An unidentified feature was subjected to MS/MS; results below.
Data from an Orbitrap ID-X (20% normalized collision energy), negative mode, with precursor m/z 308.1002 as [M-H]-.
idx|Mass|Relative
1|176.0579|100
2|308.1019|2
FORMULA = C12H15N5O5
NAME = sangivamycin
SMILES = NC(=O)c1cn(C2OC(CO)C(O)C2O)c2ncnc(N)c12
MAIN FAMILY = Streptomycetaceae
